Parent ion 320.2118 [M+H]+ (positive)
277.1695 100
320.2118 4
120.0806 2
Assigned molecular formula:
C21H25N3
Key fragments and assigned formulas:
277.1695 C19H21N2+
Rings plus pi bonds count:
11
Which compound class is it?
Indoles and derivatives / N-alkylindoles
Assigned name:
Dimebolin
Annotation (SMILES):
Cc1ccc2c(c1)c1c(n2CCc2ccc(C)nc2)CCN(C)C1
MS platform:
Orbitrap ID-X
Collision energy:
NCE 20%
